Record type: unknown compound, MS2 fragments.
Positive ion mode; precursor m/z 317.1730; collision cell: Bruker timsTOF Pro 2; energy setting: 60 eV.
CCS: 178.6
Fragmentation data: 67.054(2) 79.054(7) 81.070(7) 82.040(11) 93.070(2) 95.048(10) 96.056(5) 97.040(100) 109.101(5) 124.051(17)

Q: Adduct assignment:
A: [M+H]+
Q: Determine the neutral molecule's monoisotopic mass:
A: 316.1648
Q: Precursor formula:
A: C15H21N6O2+
Q: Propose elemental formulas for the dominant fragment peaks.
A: 124.051 C5H6N3O+; 109.101 C8H13+; 97.040 C4H5N2O+; 95.048 C6H7O+; 82.040 C3H4N3+; 81.070 C6H9+; 79.054 C6H7+
Q: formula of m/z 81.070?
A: C6H9+
Q: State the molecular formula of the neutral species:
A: C15H20N6O2
Q: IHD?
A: 9
Q: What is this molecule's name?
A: N-[2-(cyclohex-1-en-1-yl)ethyl]-1-[(5-methyl-1,2,4-oxadiazol-3-yl)methyl]-1H-1,2,3-triazole-4-carboxamide
Q: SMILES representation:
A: Cc1nc(Cn2cc(C(=O)NCCC3=CCCCC3)nn2)no1
